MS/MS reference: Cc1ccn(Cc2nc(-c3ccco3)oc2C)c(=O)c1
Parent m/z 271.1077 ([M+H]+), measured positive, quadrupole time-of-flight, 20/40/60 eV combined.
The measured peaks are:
strong (>30%): 94.0291 [C5H4NO+], 162.0554 [C9H8NO2+]
weak (<5%): 69.0334 [C4H5O+], 95.0131, 110.0606 [C6H8NO+], 271.1082 [C15H15N2O3+]
CCS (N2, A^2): 159.9
